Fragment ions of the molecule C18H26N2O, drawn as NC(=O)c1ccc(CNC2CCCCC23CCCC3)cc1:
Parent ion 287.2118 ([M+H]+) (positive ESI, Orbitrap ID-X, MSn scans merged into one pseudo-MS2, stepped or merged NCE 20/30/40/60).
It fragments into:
- s, >30%: 81.070 [C6H9+]; 95.085 [C7H11+]; 134.060 [C8H8NO+]; 151.087 [C8H11N2O+]
- m, 5-30%: 67.054 [C5H7+]; 106.065 [C7H8N+]; 137.132 [C10H17+]; 287.213 [C18H27N2O+]
